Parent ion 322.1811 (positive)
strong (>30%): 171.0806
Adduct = [M+H]+
Candidate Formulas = C21H23NO2 (+2.9 ppm), C13H28ClN5S (-4.9 ppm), C13H27N3O4S (+5.0 ppm); 14 CHNOPSFCl formulas within 5 ppm
Formula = C21H23NO2
Rdbe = 11
Groups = methoxy; secondary amine; benzene ring
Smiles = COc1ccc(CCNCc2c(OC)ccc3ccccc23)cc1
Instrument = Orbitrap ID-X
Collision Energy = NCE 15%
